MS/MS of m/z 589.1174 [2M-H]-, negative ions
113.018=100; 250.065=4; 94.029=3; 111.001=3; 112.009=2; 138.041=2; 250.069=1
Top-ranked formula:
C12H13N3O4S
Annotate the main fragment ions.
250.065 C11H12N3O2S-, 113.018 C4H5N2S-
RDBE:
8
Top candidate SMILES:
Cc1noc(C)c1CC(=O)NCc1nc(C(=O)O)cs1
MS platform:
Bruker timsTOF Pro 2
Which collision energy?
60 eV
Collision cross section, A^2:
232.4
